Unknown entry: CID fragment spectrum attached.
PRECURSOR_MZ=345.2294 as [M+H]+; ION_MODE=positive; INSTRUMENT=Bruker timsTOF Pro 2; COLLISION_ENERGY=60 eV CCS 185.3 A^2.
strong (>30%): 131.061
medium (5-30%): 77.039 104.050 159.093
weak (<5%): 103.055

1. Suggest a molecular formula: C19H28N4O2
2. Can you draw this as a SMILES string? CCn1nc(CN2CCCC(O)(CC(=O)N(C)C)C2)c2ccccc21
